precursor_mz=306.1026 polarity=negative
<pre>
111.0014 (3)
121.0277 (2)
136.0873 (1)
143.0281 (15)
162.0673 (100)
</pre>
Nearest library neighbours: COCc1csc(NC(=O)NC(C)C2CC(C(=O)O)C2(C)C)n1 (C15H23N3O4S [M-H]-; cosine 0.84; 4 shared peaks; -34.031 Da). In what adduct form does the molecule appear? [M-H]-. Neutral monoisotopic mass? 307.1103. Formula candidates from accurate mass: C13H17N5O2S (-1.4 ppm), C8H18ClN9S (+1.4 ppm), C13H14FN5O3 (+5.9 ppm), C10H15F6N3O (-6.7 ppm); 41 CHNOPSFCl formulas within 10 ppm. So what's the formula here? C13H17N5O2S. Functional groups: methoxy; urea; pyrazole; thiazole. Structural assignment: s1cc(COC)nc1NC(=O)Nc1cc(C2CC2C)n[nH]1. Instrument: Bruker timsTOF Pro 2. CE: 20 eV. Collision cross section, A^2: 278.1.
